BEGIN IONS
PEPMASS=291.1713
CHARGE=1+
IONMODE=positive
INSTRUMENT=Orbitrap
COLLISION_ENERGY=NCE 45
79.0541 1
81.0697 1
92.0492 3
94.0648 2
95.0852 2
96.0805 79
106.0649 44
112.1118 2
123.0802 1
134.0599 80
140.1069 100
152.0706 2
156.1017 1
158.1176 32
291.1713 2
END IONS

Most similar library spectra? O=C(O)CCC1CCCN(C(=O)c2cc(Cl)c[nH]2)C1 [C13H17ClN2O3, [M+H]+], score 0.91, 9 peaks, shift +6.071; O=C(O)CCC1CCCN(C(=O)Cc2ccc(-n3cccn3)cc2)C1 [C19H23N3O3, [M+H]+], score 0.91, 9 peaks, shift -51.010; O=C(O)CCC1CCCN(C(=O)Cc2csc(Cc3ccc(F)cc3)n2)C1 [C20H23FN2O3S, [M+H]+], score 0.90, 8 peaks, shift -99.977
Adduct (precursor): [M+H]+
Determine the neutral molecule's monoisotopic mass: 290.1630
Which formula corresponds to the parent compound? C16H22N2O3
Exercise: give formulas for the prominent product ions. 158.1176 C8H16NO2+; 140.1069 C8H14NO+; 134.0599 C8H8NO+; 106.0649 C7H8N+; 96.0805 C6H10N+; 92.0492 C6H6N+
Compute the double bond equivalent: 7
Structure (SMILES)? O=C(O)CCC1CCCN(C(=O)CCc2cccnc2)C1
